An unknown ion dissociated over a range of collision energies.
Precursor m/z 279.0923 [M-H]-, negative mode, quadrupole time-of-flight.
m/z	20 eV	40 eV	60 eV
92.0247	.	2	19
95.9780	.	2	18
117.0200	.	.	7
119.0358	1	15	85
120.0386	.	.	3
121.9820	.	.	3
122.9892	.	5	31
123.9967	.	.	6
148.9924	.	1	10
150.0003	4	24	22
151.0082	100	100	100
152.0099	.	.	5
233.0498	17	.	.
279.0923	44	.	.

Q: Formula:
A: C12H16N4O2S
Q: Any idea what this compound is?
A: ethyl 4-(7H-purin-8-ylsulfanyl)pentanoate
Q: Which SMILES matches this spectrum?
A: CCOC(=O)CCC(C)Sc1nc2ncncc2[nH]1
